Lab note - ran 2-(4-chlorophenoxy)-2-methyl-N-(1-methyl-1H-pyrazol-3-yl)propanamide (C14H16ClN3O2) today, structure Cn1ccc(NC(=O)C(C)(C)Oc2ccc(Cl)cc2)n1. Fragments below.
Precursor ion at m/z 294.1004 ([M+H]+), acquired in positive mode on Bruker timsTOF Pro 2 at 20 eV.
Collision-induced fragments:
|| m/e || rel. int. [%] || label ||
|| 97.0637 || 7 ||  ||
|| 98.0716 || 3 || C4H8N3+ ||
|| 138.1032 || 100 || C7H12N3+ ||
|| 148.0875 || 17 || C8H10N3+ ||
|| 166.0984 || 40 || C8H12N3O+ ||
|| 167.1057 || 44 ||  ||
|| 169.0428 || 3 || C9H10ClO+ ||
|| 294.1007 || 11 || C14H17ClN3O2+ ||
